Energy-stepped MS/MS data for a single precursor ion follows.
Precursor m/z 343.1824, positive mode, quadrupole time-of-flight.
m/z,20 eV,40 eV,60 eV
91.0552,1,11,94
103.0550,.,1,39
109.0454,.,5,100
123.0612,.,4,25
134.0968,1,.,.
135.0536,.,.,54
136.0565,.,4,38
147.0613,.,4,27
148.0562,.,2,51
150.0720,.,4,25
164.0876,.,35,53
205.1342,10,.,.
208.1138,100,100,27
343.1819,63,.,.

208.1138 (C12H15FNO+) is most intense at low collision energy but is overtaken by 109.0454 (C7H6F+) at high collision energy.
Adduct	[M+H]+
Fragments	208.1138 C12H15FNO+, 164.0876 C10H11FN+, 150.0720 C9H9FN+, 148.0562 C9H7FN+, 147.0613 C10H8F+, 136.0565 C8H7FN+, 123.0612 C8H8F+, 109.0454 C7H6F+
Formula	C20H23FN2O2
Smiles	CC(C(=O)NCc1ccccc1)N1CCOC(c2cccc(F)c2)C1
